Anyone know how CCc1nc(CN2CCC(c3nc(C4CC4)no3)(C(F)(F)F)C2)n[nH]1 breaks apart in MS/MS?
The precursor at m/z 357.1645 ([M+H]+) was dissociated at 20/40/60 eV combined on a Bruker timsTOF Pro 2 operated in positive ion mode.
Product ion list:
mz,intensity,formula
95.061,6,
110.072,10,
137.022,9,
146.042,4,
150.053,13,C6H7F3N+
260.101,38,C11H13F3N3O+
275.112,24,
357.167,100,C15H20F3N6O+
CCS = 179.3
